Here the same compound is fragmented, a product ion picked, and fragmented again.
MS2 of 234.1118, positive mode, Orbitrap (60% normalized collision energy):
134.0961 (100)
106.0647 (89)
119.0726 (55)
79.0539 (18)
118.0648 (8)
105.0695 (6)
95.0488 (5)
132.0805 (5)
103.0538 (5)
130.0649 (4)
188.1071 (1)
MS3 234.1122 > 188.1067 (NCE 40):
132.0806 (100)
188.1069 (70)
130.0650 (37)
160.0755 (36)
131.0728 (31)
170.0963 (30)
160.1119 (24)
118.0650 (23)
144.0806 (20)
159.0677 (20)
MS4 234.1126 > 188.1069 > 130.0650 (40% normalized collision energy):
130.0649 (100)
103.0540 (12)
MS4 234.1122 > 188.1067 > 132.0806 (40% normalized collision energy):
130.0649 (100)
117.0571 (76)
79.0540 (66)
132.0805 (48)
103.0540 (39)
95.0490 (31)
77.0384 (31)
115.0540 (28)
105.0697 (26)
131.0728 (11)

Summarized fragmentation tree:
C13H16NO3+ -(CH2O2)-> C12H14NO+ -(C3H6O)-> C9H8N+
C13H16NO3+ -(CH2O2)-> C12H14NO+ -(C3H4O)-> C9H10N+
Which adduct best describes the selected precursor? [M+H]+. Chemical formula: C13H15NO3. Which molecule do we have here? 1-(2-ethylphenyl)-5-oxopyrrolidine-3-carboxylic acid. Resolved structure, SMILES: CCc1ccccc1N1CC(C(=O)O)CC1=O.
